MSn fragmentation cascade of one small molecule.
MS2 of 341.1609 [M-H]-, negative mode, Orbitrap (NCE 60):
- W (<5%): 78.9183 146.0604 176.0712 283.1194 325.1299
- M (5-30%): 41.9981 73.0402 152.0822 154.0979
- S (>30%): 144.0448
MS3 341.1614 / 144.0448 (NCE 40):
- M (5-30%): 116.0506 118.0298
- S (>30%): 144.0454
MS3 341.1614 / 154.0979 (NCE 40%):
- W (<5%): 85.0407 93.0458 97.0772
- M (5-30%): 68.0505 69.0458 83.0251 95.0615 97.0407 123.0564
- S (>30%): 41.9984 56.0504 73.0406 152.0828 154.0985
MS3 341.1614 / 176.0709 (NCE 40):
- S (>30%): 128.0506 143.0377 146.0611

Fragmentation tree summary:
C18H21N4O3-, minus C9H15N3O2 gives C9H6NO-
C18H21N4O3-, minus C11H9NO2 gives C7H12N3O-
C18H21N4O3-, minus C8H11N3O gives C10H10NO2-
{"formula": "C18H22N4O3", "smiles": "COc1ccc2[nH]cc(CC(=O)N3CCC4C(C3)NC(=O)N4C)c2c1"}
